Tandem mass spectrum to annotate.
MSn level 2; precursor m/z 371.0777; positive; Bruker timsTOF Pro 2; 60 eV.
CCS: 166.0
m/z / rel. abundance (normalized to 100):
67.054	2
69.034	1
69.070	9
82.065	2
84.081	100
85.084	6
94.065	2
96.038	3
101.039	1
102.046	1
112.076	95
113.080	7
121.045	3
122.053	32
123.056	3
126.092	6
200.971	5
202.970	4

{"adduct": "[M+H]+", "formula": "C16H20BrFN2O2", "groups": "amide; benzene ring; piperidine; aryl fluoride; aryl bromide", "name": "1-acetyl-N-[2-(3-bromo-4-fluorophenyl)ethyl]piperidine-3-carboxamide", "smiles": "c1cc(CCNC(=O)C2CCCN(C(C)=O)C2)cc(Br)c1F"}
